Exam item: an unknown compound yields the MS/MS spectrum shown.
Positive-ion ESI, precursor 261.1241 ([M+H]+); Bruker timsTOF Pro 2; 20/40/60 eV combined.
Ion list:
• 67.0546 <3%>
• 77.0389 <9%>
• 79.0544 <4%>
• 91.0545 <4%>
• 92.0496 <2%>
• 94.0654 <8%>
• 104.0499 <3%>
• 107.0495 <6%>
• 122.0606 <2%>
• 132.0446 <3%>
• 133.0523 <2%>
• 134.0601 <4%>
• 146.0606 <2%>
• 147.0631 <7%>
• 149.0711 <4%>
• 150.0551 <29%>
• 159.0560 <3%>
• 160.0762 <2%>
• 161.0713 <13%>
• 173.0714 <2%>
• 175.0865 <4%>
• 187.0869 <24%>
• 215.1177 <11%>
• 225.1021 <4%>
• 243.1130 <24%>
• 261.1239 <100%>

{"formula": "C14H16N2O3", "smiles": "Cc1ccc2oc(N3CCCC(C(=O)O)C3)nc2c1"}
